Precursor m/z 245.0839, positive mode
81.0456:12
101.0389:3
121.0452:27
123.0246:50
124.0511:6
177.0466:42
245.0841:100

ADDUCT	[M+H]+
CANDIDATE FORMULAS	C12H9FN4O (+2.4 ppm), C8H14F2O6 (+3.2 ppm), C15H8N4 (+7.1 ppm), C8H18Cl2N2O2 (+8.6 ppm); 23 CHNOPSFCl formulas within 10 ppm
FORMULA	C12H9FN4O
RDBE	10
SMILES	Fc1ccccc1-c1nnc(Cn2ccnc2)o1
INSTRUMENT	Bruker timsTOF Pro 2
COLLISION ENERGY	20 eV
CCS	158.7
